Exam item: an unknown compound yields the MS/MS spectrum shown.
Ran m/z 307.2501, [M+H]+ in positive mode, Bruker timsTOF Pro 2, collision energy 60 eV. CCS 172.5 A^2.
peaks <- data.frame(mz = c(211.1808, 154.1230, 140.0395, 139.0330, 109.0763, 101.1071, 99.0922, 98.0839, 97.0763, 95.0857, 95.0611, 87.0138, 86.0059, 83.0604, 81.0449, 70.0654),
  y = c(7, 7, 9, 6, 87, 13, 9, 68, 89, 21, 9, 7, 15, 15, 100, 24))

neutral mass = 306.2420
precursor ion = C17H31N4O+
fragments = 109.0763 C6H9N2+; 101.1071 C5H13N2+; 98.0839 C5H10N2+; 97.0763 C5H9N2+; 95.0857 C7H11+; 83.0604 C4H7N2+; 81.0449 C4H5N2+; 70.0654 C4H8N+
formula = C17H30N4O
rdbe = 5
groups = alcohol; tertiary amine; piperazine; imidazole
smiles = CCn1ccnc1CN1CCN(CC2(O)CCCCC2)CC1
